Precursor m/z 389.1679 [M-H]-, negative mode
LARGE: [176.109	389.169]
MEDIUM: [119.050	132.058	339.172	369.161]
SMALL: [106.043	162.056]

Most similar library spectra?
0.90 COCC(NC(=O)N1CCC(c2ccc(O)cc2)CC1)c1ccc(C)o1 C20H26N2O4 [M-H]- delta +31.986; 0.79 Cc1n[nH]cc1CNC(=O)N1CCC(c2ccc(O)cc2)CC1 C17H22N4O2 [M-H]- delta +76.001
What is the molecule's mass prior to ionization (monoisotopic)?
390.1755
Formula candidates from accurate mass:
C26H27ClO (+0.3 ppm), C21H24F2N2O3 (-0.8 ppm), C13H23FN8O5 (-6.1 ppm), C13H29ClF2N6OS (-7.3 ppm); 103 CHNOPSFCl formulas within 10 ppm
Composition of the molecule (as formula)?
C21H24F2N2O3
Q: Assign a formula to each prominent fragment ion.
369.161 C21H22FN2O3-; 339.172 C20H23N2O3-; 132.058 C9H8O-; 119.050 C8H7O-
In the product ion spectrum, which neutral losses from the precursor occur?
FH (hydrogen fluoride) to 369.161
Give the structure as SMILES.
CC(NC(=O)N1CCC(c2ccc(O)cc2)CC1)c1cccc(OC(F)F)c1
Which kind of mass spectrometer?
Bruker timsTOF Pro 2
Which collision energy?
20/40/60 eV combined
CCS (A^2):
185.2
